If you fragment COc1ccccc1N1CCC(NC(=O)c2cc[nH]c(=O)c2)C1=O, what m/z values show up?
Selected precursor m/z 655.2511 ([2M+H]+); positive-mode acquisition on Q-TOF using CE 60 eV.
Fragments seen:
(328.1311, 21) "C17H18N3O4+" / (310.1190, 10) "C17H16N3O3+" / (190.0869, 100) "C11H12NO2+" / (172.0766, 2) "C11H10NO+" / (162.0921, 48) "C10H12NO+" / (162.0560, 5) "C9H8NO2+" / (136.0762, 28) "C8H10NO+" / (122.0245, 5) "C6H4NO2+"
CCS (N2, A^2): 252.1
